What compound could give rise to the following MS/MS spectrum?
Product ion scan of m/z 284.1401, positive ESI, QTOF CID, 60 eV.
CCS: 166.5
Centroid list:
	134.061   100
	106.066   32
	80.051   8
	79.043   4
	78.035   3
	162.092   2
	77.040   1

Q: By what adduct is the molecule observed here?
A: [M+H]+
Q: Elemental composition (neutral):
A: C16H17N3O2
Q: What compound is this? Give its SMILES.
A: O=C(NC1CCCOC1c1ccncc1)c1ccccn1
